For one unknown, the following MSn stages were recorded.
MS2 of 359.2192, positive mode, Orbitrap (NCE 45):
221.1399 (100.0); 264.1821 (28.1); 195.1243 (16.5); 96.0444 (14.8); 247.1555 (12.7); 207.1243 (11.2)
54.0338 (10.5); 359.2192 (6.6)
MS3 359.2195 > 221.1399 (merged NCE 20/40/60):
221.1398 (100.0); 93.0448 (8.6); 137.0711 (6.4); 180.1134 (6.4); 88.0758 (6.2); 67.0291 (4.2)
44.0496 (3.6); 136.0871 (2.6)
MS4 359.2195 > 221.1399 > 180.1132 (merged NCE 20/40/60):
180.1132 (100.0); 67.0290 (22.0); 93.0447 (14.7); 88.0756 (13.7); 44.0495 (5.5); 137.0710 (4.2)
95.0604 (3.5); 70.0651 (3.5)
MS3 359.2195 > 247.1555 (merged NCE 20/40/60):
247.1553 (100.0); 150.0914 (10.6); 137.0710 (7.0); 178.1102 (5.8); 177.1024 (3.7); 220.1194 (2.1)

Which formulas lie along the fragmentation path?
C18H27N6O2+ -(C7H10N2O)-> C11H17N4O+ -(C2H3N)-> C9H14N3O+
C18H27N6O2+ -(C5H8N2O)-> C13H19N4O+
Adduct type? [M+H]+. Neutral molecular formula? C18H26N6O2. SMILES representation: Cc1nc(N2CCOCC2)cc(N2CCN(Cc3cnoc3C)CC2)n1.
